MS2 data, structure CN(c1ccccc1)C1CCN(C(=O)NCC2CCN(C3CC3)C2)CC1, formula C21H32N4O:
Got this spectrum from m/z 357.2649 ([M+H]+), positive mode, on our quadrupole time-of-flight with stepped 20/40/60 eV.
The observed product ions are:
82.0654[0.032] <C5H8N+>
84.0809[0.035] <C5H10N+>
122.0967[0.071] <C8H12N+>
125.0714[0.105] <C6H9N2O+>
167.1188[1.000] <C9H15N2O+>
189.1030[0.031] <C11H13N2O+>
191.1551[0.169] <C12H19N2+>
357.2659[0.150] <C21H33N4O+>
Ion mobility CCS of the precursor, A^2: 192.9
